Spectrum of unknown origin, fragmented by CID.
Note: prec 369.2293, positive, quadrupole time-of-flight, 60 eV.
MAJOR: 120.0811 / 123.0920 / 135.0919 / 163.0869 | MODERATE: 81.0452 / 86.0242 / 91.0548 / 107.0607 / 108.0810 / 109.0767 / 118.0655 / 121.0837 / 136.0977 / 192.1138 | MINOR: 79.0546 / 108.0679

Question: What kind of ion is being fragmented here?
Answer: [M+H]+
Question: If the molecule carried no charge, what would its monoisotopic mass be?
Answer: 368.2212
Question: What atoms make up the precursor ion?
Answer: C21H29N4O2+
Question: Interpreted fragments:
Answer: 163.0869 C9H11N2O+; 135.0919 C8H11N2+; 120.0811 C8H10N+
Question: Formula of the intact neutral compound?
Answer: C21H28N4O2
Question: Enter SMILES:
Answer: CCCN(CC(=O)Nc1ccccc1C)C(=O)Cn1cnc2c1CCCC2
